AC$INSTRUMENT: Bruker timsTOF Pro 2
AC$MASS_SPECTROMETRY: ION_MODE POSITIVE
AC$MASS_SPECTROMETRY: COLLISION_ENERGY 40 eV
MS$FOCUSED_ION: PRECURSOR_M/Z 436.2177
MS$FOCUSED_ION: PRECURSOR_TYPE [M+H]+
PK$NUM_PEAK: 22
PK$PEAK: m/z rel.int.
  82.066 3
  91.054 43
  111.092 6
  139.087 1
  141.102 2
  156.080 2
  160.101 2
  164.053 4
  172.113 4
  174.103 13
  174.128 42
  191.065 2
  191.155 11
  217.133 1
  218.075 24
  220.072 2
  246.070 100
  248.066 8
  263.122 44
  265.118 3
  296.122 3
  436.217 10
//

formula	C24H29N5OS
smiles	Cc1ccc(-n2cnnc2SCC(=O)NC2CCN(Cc3ccccc3)CC2)cc1C
